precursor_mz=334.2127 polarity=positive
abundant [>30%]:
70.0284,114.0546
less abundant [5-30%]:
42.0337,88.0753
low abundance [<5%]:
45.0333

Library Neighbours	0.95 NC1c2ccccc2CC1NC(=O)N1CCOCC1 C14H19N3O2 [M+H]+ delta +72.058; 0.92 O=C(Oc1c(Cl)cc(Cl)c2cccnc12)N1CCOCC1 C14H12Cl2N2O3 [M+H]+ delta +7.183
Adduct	[M+H]+
Formula	C18H27N3O3
Smiles	Cc1cccc(C(CNC(=O)N2CCOCC2)N2CCOCC2)c1
Instrument	Orbitrap ID-X
Collision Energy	60% (normalized)
